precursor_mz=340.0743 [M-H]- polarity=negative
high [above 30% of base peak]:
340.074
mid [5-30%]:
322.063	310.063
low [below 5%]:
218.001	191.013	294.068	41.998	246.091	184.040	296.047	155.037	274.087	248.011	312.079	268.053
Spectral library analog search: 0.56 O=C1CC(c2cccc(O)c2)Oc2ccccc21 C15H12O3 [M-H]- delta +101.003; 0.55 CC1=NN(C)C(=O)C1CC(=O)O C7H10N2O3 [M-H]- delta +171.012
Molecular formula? C19H16ClNO3
Elucidated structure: Cc1cccc(C(=O)Nc2ccc(-c3ccc(CO)o3)c(Cl)c2)c1
Instrument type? Orbitrap ID-X
CE: stepped or merged NCE 20/45/60
